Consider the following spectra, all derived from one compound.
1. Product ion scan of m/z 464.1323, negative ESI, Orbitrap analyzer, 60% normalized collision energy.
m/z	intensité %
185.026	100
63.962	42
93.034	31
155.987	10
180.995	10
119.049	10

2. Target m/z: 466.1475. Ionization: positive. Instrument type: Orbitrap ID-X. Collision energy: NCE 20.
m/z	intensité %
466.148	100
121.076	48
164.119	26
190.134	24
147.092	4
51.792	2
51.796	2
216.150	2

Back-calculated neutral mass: 465.1396 from 464.1323 as [M-H]-; 465.1402 from 466.1475 as [M+H]+.
Elemental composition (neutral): C21H27N3O5S2. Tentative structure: CCOc1ccc(S(=O)(=O)C2CS(=O)(=O)CC2N2CCN(c3ccccn3)CC2)cc1.
